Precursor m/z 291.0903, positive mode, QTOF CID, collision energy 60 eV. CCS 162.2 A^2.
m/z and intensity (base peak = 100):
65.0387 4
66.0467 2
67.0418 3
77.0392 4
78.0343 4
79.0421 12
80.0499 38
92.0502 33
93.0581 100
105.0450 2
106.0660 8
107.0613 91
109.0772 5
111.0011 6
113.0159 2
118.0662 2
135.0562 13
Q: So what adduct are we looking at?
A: [M+H]+
Q: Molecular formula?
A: C15H15ClN2O2
Q: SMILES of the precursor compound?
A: O=C(CCOc1ccccc1Cl)NCc1cccnc1
